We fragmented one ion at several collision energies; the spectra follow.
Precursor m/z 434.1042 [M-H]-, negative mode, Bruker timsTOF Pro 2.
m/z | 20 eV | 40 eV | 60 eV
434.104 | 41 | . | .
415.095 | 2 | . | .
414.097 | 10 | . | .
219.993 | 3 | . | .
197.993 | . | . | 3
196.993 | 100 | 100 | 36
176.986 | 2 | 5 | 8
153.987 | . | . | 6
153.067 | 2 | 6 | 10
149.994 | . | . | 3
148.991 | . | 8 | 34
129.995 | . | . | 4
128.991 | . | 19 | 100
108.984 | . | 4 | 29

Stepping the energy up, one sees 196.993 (C8H3ClFN2O-) lose its lead to 128.991 (C6H3ClF-).
Which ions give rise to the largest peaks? 196.993 C8H3ClFN2O-, 148.991 C7H2ClN2-, 128.991 C6H3ClF-, 108.984 C6H2Cl-. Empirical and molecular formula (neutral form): C19H19ClFN5O4. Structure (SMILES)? c1(-c2nc(CNC(=O)CCN3C(=O)NC4(CCCC4)C3=O)no2)ccc(Cl)cc1F.
